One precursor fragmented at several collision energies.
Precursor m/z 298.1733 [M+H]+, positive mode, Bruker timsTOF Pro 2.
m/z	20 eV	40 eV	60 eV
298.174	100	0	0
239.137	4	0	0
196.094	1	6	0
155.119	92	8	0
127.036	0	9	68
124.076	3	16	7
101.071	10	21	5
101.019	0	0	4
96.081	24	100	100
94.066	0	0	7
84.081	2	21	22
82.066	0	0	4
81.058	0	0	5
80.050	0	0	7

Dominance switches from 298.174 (C15H22F2N3O+) to 96.081 (C6H10N+) across the collision energy range.
1. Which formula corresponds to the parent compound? C15H21F2N3O
2. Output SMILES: C(=O)(CN1CCC(NCc2c(F)cccc2F)CC1)NC
